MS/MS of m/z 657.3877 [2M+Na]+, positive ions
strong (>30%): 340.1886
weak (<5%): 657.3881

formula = C19H27NO3
precursor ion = C38H54N2NaO6+
instrument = Bruker timsTOF Pro 2
collision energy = 20 eV
ccs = 246.0
